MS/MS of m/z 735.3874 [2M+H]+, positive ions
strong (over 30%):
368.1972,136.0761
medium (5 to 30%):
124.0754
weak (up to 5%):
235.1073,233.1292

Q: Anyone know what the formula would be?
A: C21H25N3O3
Q: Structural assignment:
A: C1(C(=O)NCc2c(C)cc(C)[nH]c2=O)CC(=O)N(CCc2ccccc2)C1
Q: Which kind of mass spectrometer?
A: Bruker timsTOF Pro 2
Q: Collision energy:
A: 40 eV
Q: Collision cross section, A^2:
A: 257.9
